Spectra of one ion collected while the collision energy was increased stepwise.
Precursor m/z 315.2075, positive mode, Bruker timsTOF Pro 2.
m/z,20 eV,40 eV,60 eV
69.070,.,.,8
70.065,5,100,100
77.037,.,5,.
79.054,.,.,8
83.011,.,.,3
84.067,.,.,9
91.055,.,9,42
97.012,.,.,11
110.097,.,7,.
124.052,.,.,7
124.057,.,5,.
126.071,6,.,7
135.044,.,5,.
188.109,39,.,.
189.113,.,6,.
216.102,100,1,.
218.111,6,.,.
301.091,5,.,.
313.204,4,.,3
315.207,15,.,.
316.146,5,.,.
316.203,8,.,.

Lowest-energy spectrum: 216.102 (C13H14NO2+) on top. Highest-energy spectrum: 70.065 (C4H8N+) on top.
Question: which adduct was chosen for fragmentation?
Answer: [M+H-CH3OH]+
Question: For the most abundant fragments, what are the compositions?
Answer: 216.102 C13H14NO2+, 188.109 C12H14NO+, 91.055 C7H7+, 70.065 C4H8N+
Question: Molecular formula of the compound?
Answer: C20H30N2O3
Question: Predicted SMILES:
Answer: COC(CNC(=O)C1CCCN1C(=O)Cc1ccccc1)C(C)(C)C
Question: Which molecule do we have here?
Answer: N-(2-methoxy-3,3-dimethylbutyl)-1-(2-phenylacetyl)pyrrolidine-2-carboxamide
